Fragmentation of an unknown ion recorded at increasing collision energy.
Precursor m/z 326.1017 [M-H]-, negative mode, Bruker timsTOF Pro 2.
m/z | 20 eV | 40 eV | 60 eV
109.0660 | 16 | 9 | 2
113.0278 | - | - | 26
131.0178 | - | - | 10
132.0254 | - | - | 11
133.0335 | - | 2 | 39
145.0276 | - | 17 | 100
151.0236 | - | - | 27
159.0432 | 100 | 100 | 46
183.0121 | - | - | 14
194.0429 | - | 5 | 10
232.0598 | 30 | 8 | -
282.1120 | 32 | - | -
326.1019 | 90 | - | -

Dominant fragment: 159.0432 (C8H6F3-) at low energy, 145.0276 (C7H4F3-) at high energy.
1. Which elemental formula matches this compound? C16H16F3NO3
2. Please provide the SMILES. O=C(O)CN(Cc1ccc(C(F)(F)F)cc1)C(=O)C1CC=CC1
3. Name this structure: 2-[1-(cyclopent-3-en-1-yl)-N-{[4-(trifluoromethyl)phenyl]methyl}formamido]acetic acid
